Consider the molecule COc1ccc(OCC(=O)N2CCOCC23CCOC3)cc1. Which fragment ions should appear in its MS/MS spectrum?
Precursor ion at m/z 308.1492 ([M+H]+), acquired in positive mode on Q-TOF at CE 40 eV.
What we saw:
#m/z,intensity
77.0396,0.08
82.0661,0.14
83.0499,0.11
85.0892,0.10
96.0812,0.11
98.0605,0.19
99.0682,0.41
107.0499,0.10
109.0656,0.15
110.0607,0.19
111.0681,0.10
112.0761,0.45
113.0839,0.40
114.0915,0.09
123.0449,0.09
128.0712,0.28
137.0604,0.26
140.0712,0.84
154.0869,1.00
185.1051,0.14
